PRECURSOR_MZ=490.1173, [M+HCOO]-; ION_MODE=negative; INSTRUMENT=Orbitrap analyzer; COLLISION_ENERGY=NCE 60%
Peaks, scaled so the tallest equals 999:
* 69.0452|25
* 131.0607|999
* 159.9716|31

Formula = C20H21Cl2N7O
Smiles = Cc1ccc(-n2nnnc2CN2CCN(C(=O)Nc3ccc(Cl)c(Cl)c3)CC2)cc1
